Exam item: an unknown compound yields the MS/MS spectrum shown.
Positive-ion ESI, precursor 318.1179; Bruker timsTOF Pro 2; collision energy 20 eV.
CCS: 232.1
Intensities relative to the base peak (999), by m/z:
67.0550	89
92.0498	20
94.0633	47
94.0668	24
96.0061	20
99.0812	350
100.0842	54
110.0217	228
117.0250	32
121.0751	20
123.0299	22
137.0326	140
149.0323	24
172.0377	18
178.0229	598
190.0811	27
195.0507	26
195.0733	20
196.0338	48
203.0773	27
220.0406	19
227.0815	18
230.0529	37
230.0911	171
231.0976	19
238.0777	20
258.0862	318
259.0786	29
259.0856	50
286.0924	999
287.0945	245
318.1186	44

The [M+H]+ assignment implies a neutral mass of 318.1179 - 1.0073 = 317.1106 Da.
Taking C12H14F3N5O2 from the 47 candidates at 10 ppm (+2.1 ppm error, RDBE 7).
MS2 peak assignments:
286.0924 C11H11F3N5O+, loss of methanol (CH4O)
117.0250 C4H3F2N2+, loss of C8H12FN3O2
99.0812 C6H11O+, loss of C6H4F3N5O
67.0550 C5H7+, loss of C7H8F3N5O2
The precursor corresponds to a C12H14F3N5O2 species with structure COC1(c2noc(-c3nnn(C)c3C(F)(F)F)n2)CCCC1.
